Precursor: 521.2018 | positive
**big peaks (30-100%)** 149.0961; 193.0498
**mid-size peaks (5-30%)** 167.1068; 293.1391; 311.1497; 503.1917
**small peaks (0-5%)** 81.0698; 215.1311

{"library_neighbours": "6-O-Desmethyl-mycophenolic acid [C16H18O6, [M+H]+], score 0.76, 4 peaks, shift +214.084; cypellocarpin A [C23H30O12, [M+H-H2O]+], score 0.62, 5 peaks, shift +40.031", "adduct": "[M+H]+", "candidate_formulas": "C26H32O11 (+0.1 ppm), C26H34FN2O4PS (-3.0 ppm), C21H31F6N2O4P (+3.8 ppm), C20H36ClF3N4O2S2 (+4.8 ppm); 211 CHNOPSFCl formulas within 5 ppm", "formula": "C26H32O11", "fragments": "311.1497 C16H23O6+, 193.0498 C10H9O4+, 149.0961 C10H13O+", "class": "Lipids and lipid-like molecules > Saccharolipids", "np_class": "Polyketides / Chromanes", "smiles": "Cc1cc(=O)c2c(O)cc(OC3OC(COC(=O)C4=CCC(C(C)(C)O)CC4)C(O)C(O)C3O)cc2o1", "name": "cypellocarpin C", "main_family": "Myrtaceae", "instrument": "Orbitrap ID-X", "collision_energy": "NCE 20"}
